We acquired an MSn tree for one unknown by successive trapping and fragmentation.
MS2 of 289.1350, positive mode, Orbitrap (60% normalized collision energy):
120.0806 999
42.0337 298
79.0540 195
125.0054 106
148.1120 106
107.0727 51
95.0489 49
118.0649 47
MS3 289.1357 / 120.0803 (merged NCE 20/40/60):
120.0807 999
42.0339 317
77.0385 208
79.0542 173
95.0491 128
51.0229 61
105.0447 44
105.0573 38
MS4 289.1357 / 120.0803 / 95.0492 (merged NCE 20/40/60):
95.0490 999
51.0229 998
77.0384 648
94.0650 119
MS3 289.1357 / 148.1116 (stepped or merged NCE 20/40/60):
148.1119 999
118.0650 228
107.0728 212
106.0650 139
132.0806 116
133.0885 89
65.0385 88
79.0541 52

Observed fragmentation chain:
C16H18FN2O2+, minus C8H8FNO2 gives C8H10N+
{"adduct": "[M+H-H2O]+", "formula": "C16H19FN2O3", "smiles": "Cn1cccc1C(O)CCNC(=O)COc1ccccc1F"}
